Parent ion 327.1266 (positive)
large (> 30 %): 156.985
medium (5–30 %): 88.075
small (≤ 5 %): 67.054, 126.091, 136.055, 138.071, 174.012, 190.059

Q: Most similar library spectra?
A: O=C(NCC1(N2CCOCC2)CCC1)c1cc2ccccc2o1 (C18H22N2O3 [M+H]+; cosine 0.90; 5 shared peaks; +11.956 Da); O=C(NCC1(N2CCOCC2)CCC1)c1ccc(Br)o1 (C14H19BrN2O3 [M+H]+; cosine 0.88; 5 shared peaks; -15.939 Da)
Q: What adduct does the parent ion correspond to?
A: [M+H]+
Q: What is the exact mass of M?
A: 326.1197
Q: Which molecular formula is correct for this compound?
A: C16H20ClFN2O2
Q: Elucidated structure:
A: O=C(NCC1(N2CCOCC2)CCC1)c1c(F)cccc1Cl
Q: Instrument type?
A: Orbitrap ID-X
Q: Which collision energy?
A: NCE 60
